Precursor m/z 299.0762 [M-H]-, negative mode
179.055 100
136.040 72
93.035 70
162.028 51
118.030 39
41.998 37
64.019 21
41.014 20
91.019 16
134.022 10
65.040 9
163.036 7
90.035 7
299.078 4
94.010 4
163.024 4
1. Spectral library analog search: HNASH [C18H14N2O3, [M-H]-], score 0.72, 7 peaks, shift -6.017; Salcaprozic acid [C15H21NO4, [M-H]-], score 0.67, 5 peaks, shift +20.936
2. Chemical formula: C12H11F3N4O2
3. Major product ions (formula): 179.055 C5H6F3N4-, 162.028 C5H3F3N3-, 136.040 C7H6NO2-, 118.030 C7H4NO-, 93.035 C6H5O-, 91.019 C6H3O-, 65.040 C5H5-, 41.998 CNO-
4. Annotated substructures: amide, phenol, benzene ring, trifluoromethyl
5. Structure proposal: CC(NC(=O)c1ccccc1O)c1nc(C(F)(F)F)n[nH]1
6. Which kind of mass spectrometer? Orbitrap ID-X, MSn scans merged into one pseudo-MS2
7. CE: stepped or merged NCE 20/30/40/60
